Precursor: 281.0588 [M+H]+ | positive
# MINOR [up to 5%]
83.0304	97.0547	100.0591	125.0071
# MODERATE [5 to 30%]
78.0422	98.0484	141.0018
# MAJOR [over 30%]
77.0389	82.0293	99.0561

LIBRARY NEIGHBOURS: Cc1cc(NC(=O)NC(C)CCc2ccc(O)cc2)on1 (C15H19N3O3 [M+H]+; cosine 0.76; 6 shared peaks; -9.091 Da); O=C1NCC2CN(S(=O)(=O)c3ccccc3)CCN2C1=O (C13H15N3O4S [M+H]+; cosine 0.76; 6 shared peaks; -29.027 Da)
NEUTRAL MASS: 280.0518
CANDIDATE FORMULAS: C12H12N2O4S (-0.9 ppm), C7H13ClN6O2S (+2.1 ppm), C9H10F2N2O6 (+3.0 ppm), C12H10ClFN4O (-4.3 ppm); 52 CHNOPSFCl formulas within 10 ppm
FORMULA: C12H12N2O4S
PRECURSOR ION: C12H13N2O4S+
FRAGMENTS: 99.0561 C4H7N2O+, 82.0293 C4H4NO+, 77.0389 C6H5+
DIAGNOSTIC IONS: 77.0389 = phenyl
SMILES: Cc1cc(NC(=O)CS(=O)(=O)c2ccccc2)on1
INSTRUMENT: Bruker timsTOF Pro 2
COLLISION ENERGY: 40 eV
CCS: 163.1
